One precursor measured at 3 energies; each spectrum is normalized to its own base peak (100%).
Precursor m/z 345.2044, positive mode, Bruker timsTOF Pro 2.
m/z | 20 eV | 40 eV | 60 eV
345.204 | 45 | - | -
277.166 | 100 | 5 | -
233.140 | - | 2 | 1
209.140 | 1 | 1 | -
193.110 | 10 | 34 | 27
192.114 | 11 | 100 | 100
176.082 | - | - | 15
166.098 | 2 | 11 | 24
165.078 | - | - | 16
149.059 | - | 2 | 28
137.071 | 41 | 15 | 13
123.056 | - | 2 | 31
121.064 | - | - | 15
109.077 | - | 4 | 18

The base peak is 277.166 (C14H21N4O2+) when the collision energy is low and 192.114 (C10H14N3O+) when it is high.
{"adduct": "[M+H]+", "formula": "C17H24N6O2", "smiles": "COc1cc(C)nc(N2CCN(C(=O)CCCn3cccn3)CC2)n1"}
